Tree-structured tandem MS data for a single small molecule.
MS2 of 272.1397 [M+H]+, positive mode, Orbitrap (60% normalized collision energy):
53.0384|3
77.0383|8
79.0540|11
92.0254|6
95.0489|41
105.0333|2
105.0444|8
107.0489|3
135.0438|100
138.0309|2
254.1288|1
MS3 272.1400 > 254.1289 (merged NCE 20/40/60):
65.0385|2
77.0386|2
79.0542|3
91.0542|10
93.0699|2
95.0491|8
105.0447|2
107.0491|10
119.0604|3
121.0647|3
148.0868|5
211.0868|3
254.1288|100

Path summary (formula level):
C15H18N3O2+ -(H2O)-> C15H16N3O+
1. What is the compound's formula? C15H17N3O2
2. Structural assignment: C1CC1c1[nH]nc(NC(=O)c2ccccc2OC)c1C
